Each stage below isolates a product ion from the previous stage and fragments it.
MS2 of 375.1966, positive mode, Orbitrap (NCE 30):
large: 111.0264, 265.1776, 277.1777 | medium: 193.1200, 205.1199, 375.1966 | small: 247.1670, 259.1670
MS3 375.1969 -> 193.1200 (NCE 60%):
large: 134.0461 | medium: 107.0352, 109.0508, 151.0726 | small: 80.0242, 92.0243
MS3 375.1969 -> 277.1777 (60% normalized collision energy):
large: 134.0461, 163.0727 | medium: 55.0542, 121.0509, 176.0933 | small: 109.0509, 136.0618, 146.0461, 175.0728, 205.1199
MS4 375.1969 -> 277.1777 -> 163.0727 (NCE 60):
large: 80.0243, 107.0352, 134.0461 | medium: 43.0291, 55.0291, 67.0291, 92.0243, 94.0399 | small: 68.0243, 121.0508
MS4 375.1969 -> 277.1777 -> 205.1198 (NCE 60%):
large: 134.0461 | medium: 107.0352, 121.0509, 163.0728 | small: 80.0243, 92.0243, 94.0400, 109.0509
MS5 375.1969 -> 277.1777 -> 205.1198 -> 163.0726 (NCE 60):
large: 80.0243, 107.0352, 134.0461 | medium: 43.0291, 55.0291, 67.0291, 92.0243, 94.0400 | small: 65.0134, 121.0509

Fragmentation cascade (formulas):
C18H27N6OS+ -(C10H14OS)-> C8H13N6+
C18H27N6OS+ -(C5H6S)-> C13H21N6O+ -(C4H8O)-> C9H13N6+ -(C3H6)-> C6H7N6+
adduct	[M+H]+
formula	C18H26N6OS
smiles	OCC(CC)Nc1nc(NCc2ccc(C)s2)c2ncn(CCC)c2n1
name	GV-58
